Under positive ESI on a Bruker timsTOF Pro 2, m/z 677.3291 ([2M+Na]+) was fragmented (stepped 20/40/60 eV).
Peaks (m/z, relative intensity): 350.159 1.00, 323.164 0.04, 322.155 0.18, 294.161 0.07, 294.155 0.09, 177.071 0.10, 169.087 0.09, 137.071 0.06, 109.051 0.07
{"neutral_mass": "327.1695", "formula": "C17H21N5O2", "precursor_ion": "C34H42N10NaO4+", "fragments": "350.159 C17H21N5NaO2+; 109.051 C4H5N4+", "groups": "amide; benzene ring", "smiles": "CN(C)C(=O)Cn1cc(C(=O)NCC2(c3ccccc3)CC2)nn1"}
